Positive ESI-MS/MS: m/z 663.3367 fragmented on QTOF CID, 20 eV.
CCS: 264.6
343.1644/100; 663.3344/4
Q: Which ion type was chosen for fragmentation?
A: [2M+Na]+
Q: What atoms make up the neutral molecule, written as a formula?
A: C17H24N2O4
